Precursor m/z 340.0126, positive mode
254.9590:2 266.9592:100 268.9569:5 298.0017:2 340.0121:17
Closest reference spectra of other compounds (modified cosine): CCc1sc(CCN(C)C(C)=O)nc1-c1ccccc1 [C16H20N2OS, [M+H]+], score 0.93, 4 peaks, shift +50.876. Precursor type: [M+H]+. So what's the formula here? C13H14BrN3OS. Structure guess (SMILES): CC(=O)N(C)CCc1nc(-c2ccc(Br)cn2)cs1. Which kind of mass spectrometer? Bruker timsTOF Pro 2. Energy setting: 20 eV.
